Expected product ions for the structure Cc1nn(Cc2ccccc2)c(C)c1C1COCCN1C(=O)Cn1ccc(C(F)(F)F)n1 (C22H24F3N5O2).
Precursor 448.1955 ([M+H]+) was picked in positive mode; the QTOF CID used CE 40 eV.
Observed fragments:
(86.0608, 6) "C4H8NO+"
(91.0549, 100)
(98.0609, 12) "C5H8NO+"
(109.0771, 3)
(149.0330, 25) "C5H4F3N2+"
(176.0439, 9) "C6H5F3N3+"
(187.1239, 15)
(200.0639, 20)
(220.0701, 98) "C8H9F3N3O+"
(229.1347, 40)
(242.0745, 3) "C10H10F2N3O2+"
(262.0806, 46) "C10H11F3N3O2+"
(448.1964, 15) "C22H25F3N5O2+"
Collision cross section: 193.4
